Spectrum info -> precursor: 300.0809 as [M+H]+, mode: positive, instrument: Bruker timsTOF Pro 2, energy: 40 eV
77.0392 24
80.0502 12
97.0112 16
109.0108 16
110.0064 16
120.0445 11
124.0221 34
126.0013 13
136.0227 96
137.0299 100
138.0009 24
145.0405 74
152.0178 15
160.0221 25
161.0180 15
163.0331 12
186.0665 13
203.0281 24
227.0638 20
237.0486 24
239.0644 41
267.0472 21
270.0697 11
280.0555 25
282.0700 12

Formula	C15H13N3O2S
Smiles	c1(-c2ccccc2)noc(-c2cnc(C3CCCO3)s2)n1
Name	5-[2-(oxolan-2-yl)-1,3-thiazol-5-yl]-3-phenyl-1,2,4-oxadiazole
